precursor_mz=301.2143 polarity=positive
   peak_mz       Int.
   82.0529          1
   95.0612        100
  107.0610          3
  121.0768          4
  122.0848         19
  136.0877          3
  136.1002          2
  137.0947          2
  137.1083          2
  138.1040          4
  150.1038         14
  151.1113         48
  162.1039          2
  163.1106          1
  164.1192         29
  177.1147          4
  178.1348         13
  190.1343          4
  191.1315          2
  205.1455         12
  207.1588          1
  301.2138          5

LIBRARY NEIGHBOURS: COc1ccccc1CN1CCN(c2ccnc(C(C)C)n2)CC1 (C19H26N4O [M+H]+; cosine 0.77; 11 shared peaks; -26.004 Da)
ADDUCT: [M+H]+
CANDIDATE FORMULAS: C16H24N6 (+2.6 ppm), C20H28O2 (-6.4 ppm), C15H28N2O4 (+7.0 ppm), C13H28N6S (-8.6 ppm); 9 CHNOPSFCl formulas within 10 ppm
FORMULA: C16H24N6
FRAGMENTS: 205.1455 C11H17N4+; 190.1343 C11H16N3+; 178.1348 C10H16N3+; 164.1192 C9H14N3+; 151.1113 C8H13N3+; 150.1038 C8H12N3+; 122.0848 C7H10N2+; 95.0612 C5H7N2+
SMILES: CC(C)c1nccc(N2CCN(Cc3ccnn3C)CC2)n1
INSTRUMENT: Bruker timsTOF Pro 2
COLLISION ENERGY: 40 eV
CCS: 181.3
